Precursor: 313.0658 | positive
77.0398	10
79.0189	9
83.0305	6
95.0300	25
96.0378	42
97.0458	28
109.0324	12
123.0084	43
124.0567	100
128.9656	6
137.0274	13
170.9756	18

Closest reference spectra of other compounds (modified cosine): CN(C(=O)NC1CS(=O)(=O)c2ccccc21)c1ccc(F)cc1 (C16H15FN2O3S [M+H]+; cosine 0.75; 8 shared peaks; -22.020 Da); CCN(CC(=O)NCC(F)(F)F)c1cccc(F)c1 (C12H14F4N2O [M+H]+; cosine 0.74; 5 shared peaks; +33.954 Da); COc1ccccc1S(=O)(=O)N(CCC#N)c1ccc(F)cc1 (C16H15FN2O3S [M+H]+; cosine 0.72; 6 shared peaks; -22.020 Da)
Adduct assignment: [M+H]+
Calculate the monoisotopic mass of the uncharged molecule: 312.0580
Candidate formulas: C13H13FN2O4S (+1.7 ppm), C8H8F4N6O3 (-2.8 ppm), C9H12N8OS2 (+3.1 ppm), C16H12N2O3S (+5.3 ppm), C14H14FO5P (+7.2 ppm); 76 CHNOPSFCl formulas within 10 ppm
Give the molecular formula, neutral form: C13H13FN2O4S
Major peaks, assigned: 124.0567 C7H7FN+; 97.0458 C6H6F+; 96.0378 C6H5F+
Structure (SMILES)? S(N)(=O)(=O)c1cc(C(=O)N(C)c2ccc(F)cc2)oc1C
Instrument: Bruker timsTOF Pro 2
CE: 60 eV
Collision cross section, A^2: 167.2
